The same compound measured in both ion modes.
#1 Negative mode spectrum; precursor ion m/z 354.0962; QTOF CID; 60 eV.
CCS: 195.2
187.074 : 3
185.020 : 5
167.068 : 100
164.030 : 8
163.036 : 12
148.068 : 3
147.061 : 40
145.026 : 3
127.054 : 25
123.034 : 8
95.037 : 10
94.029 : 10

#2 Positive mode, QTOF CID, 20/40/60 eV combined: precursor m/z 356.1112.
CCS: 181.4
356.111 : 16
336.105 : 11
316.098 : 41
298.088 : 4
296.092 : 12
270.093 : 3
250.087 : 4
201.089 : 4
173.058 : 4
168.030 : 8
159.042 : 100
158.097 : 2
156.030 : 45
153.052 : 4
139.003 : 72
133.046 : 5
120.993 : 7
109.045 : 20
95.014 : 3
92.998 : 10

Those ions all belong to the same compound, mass 355.1035 from 354.0962 as [M-H]-, 355.1039 from 356.1112 as [M+H]+.
1. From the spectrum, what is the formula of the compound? C17H16F3NO4
2. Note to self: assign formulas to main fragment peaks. from the [M-H]- precursor, 167.068 C10H9F2-; 163.036 C10H5F2-; 147.061 C10H8F-; 127.054 C10H7-; 94.029 C5H4NO-
3. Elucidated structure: CC(C)(CNC(=O)c1cc(C(=O)O)co1)c1ccc(C(F)(F)F)cc1
